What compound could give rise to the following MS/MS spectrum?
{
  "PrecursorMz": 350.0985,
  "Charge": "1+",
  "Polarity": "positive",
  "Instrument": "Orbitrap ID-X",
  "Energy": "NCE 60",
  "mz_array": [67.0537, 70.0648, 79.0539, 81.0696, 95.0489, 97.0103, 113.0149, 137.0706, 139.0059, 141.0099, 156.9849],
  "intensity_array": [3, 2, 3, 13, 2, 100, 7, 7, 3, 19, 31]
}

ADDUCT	[M+H]+
FORMULA	C18H20ClNO2S
GROUPS	amide; benzene ring; thiophene; aryl chloride
SMILES	O=C(COc1ccc(Cl)cc1)NCC1(c2ccsc2)CCCC1
